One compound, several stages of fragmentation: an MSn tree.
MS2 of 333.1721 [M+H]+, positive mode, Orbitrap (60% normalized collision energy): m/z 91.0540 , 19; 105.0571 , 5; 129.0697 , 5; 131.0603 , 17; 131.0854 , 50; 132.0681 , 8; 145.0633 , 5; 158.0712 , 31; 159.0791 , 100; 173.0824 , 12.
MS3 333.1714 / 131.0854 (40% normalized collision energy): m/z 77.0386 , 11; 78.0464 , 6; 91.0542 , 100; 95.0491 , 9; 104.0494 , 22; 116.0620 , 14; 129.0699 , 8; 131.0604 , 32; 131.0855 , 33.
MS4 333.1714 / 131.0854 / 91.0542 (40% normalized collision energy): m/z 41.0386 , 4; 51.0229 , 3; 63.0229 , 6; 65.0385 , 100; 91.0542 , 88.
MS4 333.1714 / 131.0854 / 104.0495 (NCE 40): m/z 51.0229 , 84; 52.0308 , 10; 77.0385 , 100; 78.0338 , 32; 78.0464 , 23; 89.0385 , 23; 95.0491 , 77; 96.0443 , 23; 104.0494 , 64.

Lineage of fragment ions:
C20H21N4O+, minus C10H10N4O gives C10H11+, minus C3H4 gives C7H7+
{"formula": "C20H20N4O", "smiles": "Cc1ccccc1C1(C(=O)NCc2ccc(-n3ccnc3)nc2)CC1"}
